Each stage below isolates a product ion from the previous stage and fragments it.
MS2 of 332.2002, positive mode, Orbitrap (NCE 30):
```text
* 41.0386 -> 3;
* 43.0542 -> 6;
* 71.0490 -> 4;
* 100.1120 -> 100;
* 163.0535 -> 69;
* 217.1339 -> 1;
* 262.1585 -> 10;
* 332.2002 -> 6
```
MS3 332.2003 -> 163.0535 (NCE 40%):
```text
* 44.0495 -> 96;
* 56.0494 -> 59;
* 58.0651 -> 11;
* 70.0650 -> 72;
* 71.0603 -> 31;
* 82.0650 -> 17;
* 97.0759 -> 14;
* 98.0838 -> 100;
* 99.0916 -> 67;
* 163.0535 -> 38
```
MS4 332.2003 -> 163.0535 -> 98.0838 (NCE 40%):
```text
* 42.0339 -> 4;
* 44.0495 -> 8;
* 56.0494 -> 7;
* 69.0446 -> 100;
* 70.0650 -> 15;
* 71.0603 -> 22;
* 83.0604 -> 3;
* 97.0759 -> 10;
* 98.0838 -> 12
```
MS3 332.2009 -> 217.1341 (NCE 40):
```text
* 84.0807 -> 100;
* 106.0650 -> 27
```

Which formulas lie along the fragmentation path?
C15H30N3O3S+ -(C10H19NO)-> C5H11N2O2S+ -(HO2S)-> C5H10N2+
Selected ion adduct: [M+H]+
MolecularFormula: C15H29N3O3S
Enter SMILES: CC(C)C(=O)N1CCCN(S(=O)(=O)N2CCCCC2C)CC1
